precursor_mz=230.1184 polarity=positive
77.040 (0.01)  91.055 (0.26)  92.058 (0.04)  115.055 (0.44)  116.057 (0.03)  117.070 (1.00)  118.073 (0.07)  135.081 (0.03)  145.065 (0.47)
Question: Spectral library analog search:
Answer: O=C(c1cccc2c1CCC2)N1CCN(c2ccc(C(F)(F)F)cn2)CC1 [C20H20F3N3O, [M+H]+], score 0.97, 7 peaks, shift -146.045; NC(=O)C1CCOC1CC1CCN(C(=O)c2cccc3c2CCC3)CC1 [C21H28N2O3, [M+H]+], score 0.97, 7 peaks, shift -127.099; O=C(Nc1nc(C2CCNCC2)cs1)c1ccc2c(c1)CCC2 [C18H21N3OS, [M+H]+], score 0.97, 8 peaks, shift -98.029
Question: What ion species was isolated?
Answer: [M+H-H2O]+
Question: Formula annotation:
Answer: C14H17NO3
Question: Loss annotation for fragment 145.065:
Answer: C4H7NO
Question: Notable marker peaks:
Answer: 91.055 = benzyl/tropylium
Question: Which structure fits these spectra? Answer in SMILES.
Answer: CC(CNC(=O)c1cccc2c1CCC2)C(=O)O
Question: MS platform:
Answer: Bruker timsTOF Pro 2
Question: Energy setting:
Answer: 40 eV
Question: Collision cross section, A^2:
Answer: 152.6
